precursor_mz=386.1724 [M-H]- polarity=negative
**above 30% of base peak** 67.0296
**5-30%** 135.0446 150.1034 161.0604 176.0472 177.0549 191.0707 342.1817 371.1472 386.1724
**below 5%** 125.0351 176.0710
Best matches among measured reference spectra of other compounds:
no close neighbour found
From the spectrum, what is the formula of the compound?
C20H25N3O5
Exercise: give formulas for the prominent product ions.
342.1817 C19H24N3O3-; 191.0707 C11H11O3-; 177.0549 C10H9O3-; 135.0446 C8H7O2-; 67.0296 C3H3N2-
Structure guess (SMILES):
COc1cccc(CCC(=O)N2CCC(n3cc(C(=O)O)cn3)CC2)c1OC
Instrument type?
Orbitrap ID-X
Which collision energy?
NCE 30
